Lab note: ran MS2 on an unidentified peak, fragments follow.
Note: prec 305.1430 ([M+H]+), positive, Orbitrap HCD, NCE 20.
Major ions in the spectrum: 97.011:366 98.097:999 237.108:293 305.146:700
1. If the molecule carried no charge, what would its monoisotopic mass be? 304.1358
2. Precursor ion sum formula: C15H21N4OS+
3. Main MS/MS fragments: 98.097 C6H12N+; 97.011 C5H5S+
4. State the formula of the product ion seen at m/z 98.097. C6H12N+
5. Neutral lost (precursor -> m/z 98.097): C9H9N3OS
6. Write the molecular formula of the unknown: C15H20N4OS
7. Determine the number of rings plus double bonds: 8
8. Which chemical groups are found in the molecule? urea; piperidine; thiophene; imidazole
9. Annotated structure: O=C(NCc1cccs1)N1CCC(Cn2ccnc2)CC1
